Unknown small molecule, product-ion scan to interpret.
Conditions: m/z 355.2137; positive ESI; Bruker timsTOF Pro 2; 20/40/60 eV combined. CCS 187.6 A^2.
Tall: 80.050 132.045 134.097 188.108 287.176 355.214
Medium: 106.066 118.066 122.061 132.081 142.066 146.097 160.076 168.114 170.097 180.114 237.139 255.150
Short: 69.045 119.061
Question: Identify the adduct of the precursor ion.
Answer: [M+H]+
Question: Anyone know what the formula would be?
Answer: C20H26N4O2
Question: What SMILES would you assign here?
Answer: C1C(OC)CC(c2ncc[nH]2)N1CCC(=O)N1CCCc2ccccc21
